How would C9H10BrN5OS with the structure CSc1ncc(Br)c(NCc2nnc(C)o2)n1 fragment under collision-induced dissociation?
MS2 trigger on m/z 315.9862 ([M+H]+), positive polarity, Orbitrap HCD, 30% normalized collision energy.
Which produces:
60.0443: 0.05
85.0395: 0.16
202.9274: 0.12
219.9538: 0.02
229.9383: 0.06
231.9539: 1.00
247.9488: 0.09
256.9489: 0.48
315.9861: 0.31
